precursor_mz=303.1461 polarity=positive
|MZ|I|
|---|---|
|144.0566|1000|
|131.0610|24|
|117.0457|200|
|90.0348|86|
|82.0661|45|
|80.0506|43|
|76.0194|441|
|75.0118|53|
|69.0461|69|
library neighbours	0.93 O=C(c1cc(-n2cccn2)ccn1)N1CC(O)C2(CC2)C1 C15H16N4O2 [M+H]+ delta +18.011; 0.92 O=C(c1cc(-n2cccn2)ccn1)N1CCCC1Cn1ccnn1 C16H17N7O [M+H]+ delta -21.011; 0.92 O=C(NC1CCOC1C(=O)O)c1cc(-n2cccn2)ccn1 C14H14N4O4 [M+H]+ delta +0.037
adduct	[M+H]+
formula	C15H18N4O3
fragments	144.0566 C8H6N3+, 117.0457 C7H5N2+, 76.0194 C5H2N+
smiles	c1c(-n2cccn2)ccnc1C(=O)N1CC(OC)CC1CO
name	[(2S,4R)-4-methoxy-1-[4-(1H-pyrazol-1-yl)pyridine-2-carbonyl]pyrrolidin-2-yl]methanol
instrument	Bruker timsTOF Pro 2
collision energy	60 eV
ccs	169.8
